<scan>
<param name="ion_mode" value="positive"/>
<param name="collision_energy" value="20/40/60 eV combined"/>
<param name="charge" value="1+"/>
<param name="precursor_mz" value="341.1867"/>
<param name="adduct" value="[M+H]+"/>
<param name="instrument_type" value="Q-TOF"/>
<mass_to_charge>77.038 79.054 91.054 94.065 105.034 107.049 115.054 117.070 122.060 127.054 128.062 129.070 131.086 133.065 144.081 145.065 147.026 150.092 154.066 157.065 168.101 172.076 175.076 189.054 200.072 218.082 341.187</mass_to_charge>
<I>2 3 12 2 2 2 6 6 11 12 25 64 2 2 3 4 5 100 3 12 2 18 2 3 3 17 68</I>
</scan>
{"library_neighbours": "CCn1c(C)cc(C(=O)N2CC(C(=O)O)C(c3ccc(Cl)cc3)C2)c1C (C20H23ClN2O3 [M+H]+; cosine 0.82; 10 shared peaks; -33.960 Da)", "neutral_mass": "340.1787", "formula": "C20H24N2O3", "diagnostic_ions": "91.054 = benzyl/tropylium", "groups": "carboxylic acid, amide, benzene ring, pyrrolidine", "smiles": "CCn1c(C)cc(C(=O)N2CC(C(=O)O)C(c3ccccc3)C2)c1C"}
